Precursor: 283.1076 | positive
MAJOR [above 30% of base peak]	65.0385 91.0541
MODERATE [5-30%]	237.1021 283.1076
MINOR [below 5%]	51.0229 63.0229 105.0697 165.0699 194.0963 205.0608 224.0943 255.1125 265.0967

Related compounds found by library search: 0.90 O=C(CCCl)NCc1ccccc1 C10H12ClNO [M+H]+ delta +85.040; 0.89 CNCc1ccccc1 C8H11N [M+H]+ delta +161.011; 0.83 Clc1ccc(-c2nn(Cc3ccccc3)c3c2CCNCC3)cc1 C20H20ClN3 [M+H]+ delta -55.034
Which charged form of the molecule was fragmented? [M+H]+
Give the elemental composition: C16H14N2O3
Unsaturation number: 11
Chemotaxonomic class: Organoheterocyclic compounds > Benzopyrazoles > Indazoles
What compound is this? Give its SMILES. c1ccccc1Cn1nc(OCC(=O)O)c2ccccc21
Which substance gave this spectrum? bendazac
Which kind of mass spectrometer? Orbitrap ID-X, MSn scans merged into one pseudo-MS2
Energy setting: NCE 20/30/40/60 merged
